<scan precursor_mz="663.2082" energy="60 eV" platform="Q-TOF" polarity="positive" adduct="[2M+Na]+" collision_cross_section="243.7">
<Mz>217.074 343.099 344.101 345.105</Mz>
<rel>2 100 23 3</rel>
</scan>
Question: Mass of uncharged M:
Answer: 320.1085
Question: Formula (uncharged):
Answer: C15H14F2N4O2
Question: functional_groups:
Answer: amide; lactam; benzene ring; pyrazole; aryl fluoride
Question: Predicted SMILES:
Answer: Cc1[nH]nc(C(=O)NC2CCN(c3ccccc3F)C2=O)c1F
